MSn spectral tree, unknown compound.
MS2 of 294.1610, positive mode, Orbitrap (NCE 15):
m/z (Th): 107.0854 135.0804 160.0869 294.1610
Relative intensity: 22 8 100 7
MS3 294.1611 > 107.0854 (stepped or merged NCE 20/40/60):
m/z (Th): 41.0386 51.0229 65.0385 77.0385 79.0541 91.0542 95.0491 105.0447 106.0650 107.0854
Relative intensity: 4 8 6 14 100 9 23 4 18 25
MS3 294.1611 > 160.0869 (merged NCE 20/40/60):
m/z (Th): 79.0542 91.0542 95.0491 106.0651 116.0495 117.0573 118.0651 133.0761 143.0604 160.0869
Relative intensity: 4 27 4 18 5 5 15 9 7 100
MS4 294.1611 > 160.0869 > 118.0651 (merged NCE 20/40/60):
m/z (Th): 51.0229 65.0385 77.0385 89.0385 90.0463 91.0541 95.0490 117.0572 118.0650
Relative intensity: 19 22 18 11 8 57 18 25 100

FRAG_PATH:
C18H20N3O+ -(C10H9N3O)-> C8H11+
C18H20N3O+ -(C9H10O)-> C9H10N3+ -(CH2N2)-> C8H8N+
adduct	[M+H]+
formula	C18H19N3O
smiles	c1(NC(=O)C2CC3C=CC2CC3)[nH]ncc1-c1ccccc1
name	rac-(1R,2R,4R)-N-(4-phenyl-1H-pyrazol-5-yl)bicyclo[2.2.2]oct-5-ene-2-carboxamide
